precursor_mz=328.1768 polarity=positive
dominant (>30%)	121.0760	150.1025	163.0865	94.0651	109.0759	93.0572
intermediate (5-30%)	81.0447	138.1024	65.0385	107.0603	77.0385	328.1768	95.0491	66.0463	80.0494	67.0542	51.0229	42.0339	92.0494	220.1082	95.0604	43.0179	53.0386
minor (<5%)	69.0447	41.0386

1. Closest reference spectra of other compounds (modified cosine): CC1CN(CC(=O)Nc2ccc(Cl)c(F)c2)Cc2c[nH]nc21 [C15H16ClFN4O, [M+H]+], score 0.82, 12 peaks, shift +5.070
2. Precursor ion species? [M+H]+
3. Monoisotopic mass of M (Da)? 327.1695
4. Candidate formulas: C17H21N5O2 (0.0 ppm), C14H30FNO2S2 (-2.1 ppm), C14H22FN5O3 (-3.5 ppm), C12H21F4N5O (+4.0 ppm); 14 CHNOPSFCl formulas within 5 ppm
5. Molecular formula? C17H21N5O2
6. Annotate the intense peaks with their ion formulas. 163.0865 C9H11N2O+, 150.1025 C8H12N3+, 121.0760 C7H9N2+, 109.0759 C6H9N2+, 94.0651 C6H8N+
7. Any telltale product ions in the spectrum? 77.0385 = phenyl
8. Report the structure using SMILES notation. N1(CC(=O)Nc2cccc(NC(C)=O)c2)Cc2cn[nH]c2C(C)C1
9. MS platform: Orbitrap ID-X, MSn scans merged into one pseudo-MS2
10. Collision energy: NCE 20/30/40/60 merged
